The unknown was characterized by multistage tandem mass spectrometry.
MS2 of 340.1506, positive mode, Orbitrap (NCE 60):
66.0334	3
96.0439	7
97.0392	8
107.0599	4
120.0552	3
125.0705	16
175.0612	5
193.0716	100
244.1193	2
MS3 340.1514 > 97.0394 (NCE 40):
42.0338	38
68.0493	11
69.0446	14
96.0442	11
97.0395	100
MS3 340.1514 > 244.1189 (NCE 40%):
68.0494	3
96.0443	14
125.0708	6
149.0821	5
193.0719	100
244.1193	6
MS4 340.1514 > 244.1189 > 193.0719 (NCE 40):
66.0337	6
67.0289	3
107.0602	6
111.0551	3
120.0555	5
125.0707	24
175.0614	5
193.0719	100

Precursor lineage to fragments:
C16H18N7O2+ -(C12H13N5O)-> C4H5N2O+
C16H18N7O2+ -(C4H4N2O)-> C12H14N5O+
{"adduct": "[M+H]+", "formula": "C16H17N7O2", "smiles": "Cc1cc(C)n2nc(C(=O)N3CCC(Oc4ncccn4)C3)nc2n1"}
